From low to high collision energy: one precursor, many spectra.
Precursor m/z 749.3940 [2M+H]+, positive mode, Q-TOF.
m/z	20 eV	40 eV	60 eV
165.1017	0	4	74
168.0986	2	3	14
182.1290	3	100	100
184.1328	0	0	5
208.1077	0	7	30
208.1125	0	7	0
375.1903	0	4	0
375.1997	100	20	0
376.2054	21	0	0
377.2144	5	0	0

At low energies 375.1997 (C17H26F3N4O2+) dominates the spectrum; 182.1290 (C9H16N3O+) does so at high energies.
{"fragments": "375.1997 C17H26F3N4O2+; 208.1077 C10H14N3O2+; 182.1290 C9H16N3O+; 165.1017 C9H13N2O+", "formula": "C17H25F3N4O2", "smiles": "CCc1n[nH]c(=O)c(CNC(=O)NC2CCC(C(F)(F)F)CC2)c1CC"}
